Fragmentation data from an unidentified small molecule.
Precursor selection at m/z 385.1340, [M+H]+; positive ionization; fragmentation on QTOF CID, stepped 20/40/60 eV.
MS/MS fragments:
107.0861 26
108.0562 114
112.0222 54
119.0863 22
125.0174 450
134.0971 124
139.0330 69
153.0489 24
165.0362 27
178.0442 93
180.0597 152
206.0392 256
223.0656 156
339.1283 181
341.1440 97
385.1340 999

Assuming [M+H]+, subtracting the adduct gives 385.1340 - 1.0073 = 384.1267 Da for the neutral.
Against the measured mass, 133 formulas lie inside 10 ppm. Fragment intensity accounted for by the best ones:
C16H21FN4O4S -0.1 ppm, 100%
C10H22FN8O3PS +2.6 ppm, 100%
C19H20N4O3S +2.9 ppm, 100%
Tied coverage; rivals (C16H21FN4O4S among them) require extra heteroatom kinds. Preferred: C19H20N4O3S, +2.9 ppm, RDBE 12.
Sub-formulas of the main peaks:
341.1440 C18H21N4OS+, loss of carbon dioxide (CO2)
339.1283 C18H19N4OS+, loss of formic acid (or H2O + CO) (CH2O2)
223.0656 C9H11N4OS+, loss of C10H10O2
206.0392 C9H8N3OS+, loss of C10H13NO2
180.0597 C8H10N3S+, loss of C11H11NO3
134.0971 C9H12N+, loss of C10H9N3O3S
125.0174 C5H5N2S+, loss of C14H16N2O3
Structural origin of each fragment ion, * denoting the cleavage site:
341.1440 *C(NC(=O)c1sc(-c2cnn(C)c2)nc1C)c1cc(C)cc(C)c1
339.1283 *C(NC(=O)c1sc(-c2cnn(C)c2)nc1C)c1cc(C)cc(C)c1
223.0656 *NC(=O)c1sc(-c2cnn(C)c2)nc1C
206.0392 *C(=O)c1sc(-c2cnn(C)c2)nc1C
The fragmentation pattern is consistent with Cc1cc(C)cc(C(NC(=O)c2sc(-c3cnn(C)c3)nc2C)C(=O)O)c1, formula C19H20N4O3S.
FYI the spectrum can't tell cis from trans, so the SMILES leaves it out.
